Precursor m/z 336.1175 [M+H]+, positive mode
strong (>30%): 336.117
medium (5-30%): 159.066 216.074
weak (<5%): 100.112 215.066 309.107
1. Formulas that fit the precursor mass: C14H12F3N7 (-1.2 ppm), C24H14FN (-2.4 ppm), C18H22ClNOS (-2.5 ppm), C11H13N9O4 (+3.5 ppm), C13H19F2N3O3S (-3.9 ppm); 33 CHNOPSFCl formulas within 5 ppm
2. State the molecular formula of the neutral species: C14H12F3N7
3. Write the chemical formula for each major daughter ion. 216.074 C9H9F3N3+; 159.066 C8H7N4+
4. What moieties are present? nitrile, pyrimidine, trifluoromethyl
5. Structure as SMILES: CN(c1nccc(C(F)(F)F)n1)C1CN(c2nccnc2C#N)C1
6. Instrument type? Orbitrap ID-X
7. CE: NCE 20
